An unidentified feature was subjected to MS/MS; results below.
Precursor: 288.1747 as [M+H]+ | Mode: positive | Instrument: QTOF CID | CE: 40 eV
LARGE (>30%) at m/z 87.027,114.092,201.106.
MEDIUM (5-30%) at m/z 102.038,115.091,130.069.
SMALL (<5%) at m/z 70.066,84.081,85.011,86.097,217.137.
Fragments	201.106 C9H17N2OS+, 130.069 C6H12NS+, 114.092 C6H12NO+, 102.038 C4H8NS+, 87.027 C4H7S+
Neutral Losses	C4H9NO (morpholine) to 201.106
Formula	C13H25N3O2S
Smiles	C1COCCN1CCN(C(=O)NCC)C1CCSC1
